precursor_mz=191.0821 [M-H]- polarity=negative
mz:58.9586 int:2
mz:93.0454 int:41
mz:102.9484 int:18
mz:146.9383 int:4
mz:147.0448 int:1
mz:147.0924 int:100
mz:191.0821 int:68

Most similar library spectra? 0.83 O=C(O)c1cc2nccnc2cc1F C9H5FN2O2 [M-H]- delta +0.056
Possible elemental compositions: C5H13ClN6 (+1.8 ppm), C10H12N2O2 (-2.6 ppm)
Formula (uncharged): C10H12N2O2
Unsaturation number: 6
What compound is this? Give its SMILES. O=C(O)C1CCN(c2ccncc2)C1
MS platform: Orbitrap ID-X
CE: 20% (normalized)
